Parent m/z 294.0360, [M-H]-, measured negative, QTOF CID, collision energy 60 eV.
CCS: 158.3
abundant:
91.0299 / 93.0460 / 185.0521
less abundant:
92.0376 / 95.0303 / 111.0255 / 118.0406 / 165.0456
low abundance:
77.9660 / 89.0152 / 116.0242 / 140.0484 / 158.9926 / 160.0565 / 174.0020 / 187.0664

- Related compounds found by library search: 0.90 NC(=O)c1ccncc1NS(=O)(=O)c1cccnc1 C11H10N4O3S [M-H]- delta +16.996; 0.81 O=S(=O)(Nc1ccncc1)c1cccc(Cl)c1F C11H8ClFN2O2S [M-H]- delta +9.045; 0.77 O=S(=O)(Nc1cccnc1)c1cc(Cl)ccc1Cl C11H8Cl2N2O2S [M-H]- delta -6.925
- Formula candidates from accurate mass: C13H14NO3PS (+0.3 ppm), C12H10FN3O3S (+2.0 ppm), C8H9N9S2 (+3.5 ppm); 57 CHNOPSFCl formulas within 10 ppm
- So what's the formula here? C12H10FN3O3S
- What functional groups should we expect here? amide; sulfonamide; benzene ring; pyridine; aryl fluoride
- SMILES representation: NC(=O)c1ccncc1NS(=O)(=O)c1ccc(F)cc1
